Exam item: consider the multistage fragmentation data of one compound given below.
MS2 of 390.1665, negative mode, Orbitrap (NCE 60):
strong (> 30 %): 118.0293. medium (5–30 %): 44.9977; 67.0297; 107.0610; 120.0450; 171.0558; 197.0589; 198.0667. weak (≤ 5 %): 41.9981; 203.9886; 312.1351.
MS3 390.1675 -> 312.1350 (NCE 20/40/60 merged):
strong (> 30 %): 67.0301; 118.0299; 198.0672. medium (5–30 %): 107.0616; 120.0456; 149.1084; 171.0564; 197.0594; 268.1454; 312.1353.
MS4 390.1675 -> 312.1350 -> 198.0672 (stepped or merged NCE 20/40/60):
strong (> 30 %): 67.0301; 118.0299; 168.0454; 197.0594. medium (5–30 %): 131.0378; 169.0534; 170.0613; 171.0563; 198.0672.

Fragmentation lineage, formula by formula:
C19H24N3O6- -(C2H6O3)-> C17H18N3O3- -(C6H10O2)-> C11H8N3O-
{"adduct": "[M+HCOO]-", "formula": "C18H23N3O4", "smiles": "CCC(CC)n1nccc1C(=O)NC(C(=O)OC)c1cccc(O)c1"}
